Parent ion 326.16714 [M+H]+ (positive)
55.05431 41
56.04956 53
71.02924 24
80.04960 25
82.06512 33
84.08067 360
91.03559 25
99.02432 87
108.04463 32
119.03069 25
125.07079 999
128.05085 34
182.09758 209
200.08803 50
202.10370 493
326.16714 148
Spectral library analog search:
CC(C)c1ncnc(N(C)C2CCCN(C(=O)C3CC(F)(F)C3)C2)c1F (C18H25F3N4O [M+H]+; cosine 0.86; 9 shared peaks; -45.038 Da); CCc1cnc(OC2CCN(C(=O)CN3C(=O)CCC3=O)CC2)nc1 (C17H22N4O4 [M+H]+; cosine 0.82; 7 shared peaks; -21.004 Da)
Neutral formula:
C16H21F2N3O2
Major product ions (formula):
202.10370 C10H14F2NO+, 182.09758 C10H13FNO+, 125.07079 C6H9N2O+, 99.02432 C5H4FO+, 84.08067 C5H10N+
Which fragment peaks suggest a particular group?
84.08067 = tetrahydropyridinium (piperidine type)
Unsaturation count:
7
Structure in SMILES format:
CCc1cnc(OC2CCN(C(=O)C3CC(F)(F)C3)CC2)nc1
MS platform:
Orbitrap ID-X
Collision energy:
merged NCE 15/20/60
